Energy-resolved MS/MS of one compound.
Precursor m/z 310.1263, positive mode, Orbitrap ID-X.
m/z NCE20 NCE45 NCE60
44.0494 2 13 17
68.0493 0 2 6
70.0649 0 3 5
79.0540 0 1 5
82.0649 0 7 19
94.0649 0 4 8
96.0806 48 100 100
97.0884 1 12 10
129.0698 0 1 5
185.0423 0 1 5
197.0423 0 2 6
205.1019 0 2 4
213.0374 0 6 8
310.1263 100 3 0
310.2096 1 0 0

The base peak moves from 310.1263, C19H20NOS+, at the lowest energy to 96.0806, C6H10N+, at the highest.
Which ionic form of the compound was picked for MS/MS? [M+H]+
Formula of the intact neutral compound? C19H19NOS
What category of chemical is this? Organoheterocyclic compounds > Cycloheptathiophenes
Which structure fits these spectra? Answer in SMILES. CN1CCC(=C2c3ccccc3CC(=O)c3sccc32)CC1
Substance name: ketotifen
